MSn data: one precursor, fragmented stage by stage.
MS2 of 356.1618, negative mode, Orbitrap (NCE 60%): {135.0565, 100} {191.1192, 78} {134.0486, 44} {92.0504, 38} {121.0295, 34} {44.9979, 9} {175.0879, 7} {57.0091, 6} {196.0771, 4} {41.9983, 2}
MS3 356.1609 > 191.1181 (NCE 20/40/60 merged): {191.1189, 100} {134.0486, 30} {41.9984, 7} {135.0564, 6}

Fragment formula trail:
C19H22N3O4- -(C8H7NO3)-> C11H15N2O-
1. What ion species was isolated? [M+HCOO]-
2. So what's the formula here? C18H21N3O2
3. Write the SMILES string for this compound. CC(C)(C)N(NC(=O)Nc1ccccc1)C(=O)c1ccccc1
